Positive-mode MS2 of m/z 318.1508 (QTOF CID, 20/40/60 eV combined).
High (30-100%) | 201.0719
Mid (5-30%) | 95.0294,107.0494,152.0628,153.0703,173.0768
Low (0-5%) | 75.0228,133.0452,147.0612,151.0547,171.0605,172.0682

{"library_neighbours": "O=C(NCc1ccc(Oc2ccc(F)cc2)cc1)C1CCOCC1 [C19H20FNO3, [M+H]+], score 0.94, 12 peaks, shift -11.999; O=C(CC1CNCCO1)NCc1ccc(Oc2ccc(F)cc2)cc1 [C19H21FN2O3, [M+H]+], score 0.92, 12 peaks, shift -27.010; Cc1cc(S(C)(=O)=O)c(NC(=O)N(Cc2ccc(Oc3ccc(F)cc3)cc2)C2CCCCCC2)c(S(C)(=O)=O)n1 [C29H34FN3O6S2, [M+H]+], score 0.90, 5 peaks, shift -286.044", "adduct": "[M+H]+", "formula": "C18H20FNO3", "fragments": "201.0719 C13H10FO+; 173.0768 C12H10F+; 171.0605 C12H8F+; 153.0703 C12H9+; 107.0494 C7H7O+; 95.0294 C6H4F+", "rdbe": "9", "smiles": "CC(O)CCC(=O)NCc1ccc(Oc2ccc(F)cc2)cc1", "name": "N-{[4-(4-fluorophenoxy)phenyl]methyl}-4-hydroxypentanamide"}
